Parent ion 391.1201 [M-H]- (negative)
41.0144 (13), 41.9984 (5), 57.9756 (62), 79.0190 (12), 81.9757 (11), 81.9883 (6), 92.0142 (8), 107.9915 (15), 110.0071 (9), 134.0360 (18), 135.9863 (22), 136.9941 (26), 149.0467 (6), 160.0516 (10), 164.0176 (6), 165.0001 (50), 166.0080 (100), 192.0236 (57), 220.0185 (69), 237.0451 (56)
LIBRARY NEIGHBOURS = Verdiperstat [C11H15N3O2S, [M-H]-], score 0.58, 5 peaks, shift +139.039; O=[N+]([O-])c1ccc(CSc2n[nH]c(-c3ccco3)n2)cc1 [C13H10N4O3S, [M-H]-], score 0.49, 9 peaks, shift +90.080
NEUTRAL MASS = 392.1267
CANDIDATE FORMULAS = C24H16N4O2 (+0.1 ppm), C16H20N6O4S (+1.8 ppm), C10H22F2N6O6S (-4.0 ppm); 80 CHNOPSFCl formulas within 5 ppm
FORMULA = C16H20N6O4S
FRAGMENTS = 220.0185 C9H6N3O2S-, 192.0236 C8H6N3OS-, 166.0080 C6H4N3OS-
DIAGNOSTIC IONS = 41.9984 = cyanate
SMILES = CC(Sc1nnc(-c2ccco2)n1CCC(N)=O)C(=O)NC(=O)NC1CC1
INSTRUMENT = Orbitrap ID-X, MSn scans merged into one pseudo-MS2
COLLISION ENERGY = stepped or merged NCE 15/20/40/60
